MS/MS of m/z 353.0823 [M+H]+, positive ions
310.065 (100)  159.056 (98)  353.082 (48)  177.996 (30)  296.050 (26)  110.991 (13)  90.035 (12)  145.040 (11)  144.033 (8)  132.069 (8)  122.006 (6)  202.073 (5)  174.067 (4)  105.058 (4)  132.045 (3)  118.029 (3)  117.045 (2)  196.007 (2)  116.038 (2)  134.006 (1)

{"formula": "C16H12N6O2S", "fragments": "202.073 C9H8N5O+, 177.996 C8H4NO2S+, 159.056 C9H7N2O+, 122.006 C6H4NS+, 90.035 C6H4N+", "smiles": "c1(-c2nnnn2C)cccc(NC(=O)c2cc(-c3cccs3)on2)c1", "instrument": "Bruker timsTOF Pro 2", "collision_energy": "stepped 20/40/60 eV", "ccs": "189.5"}
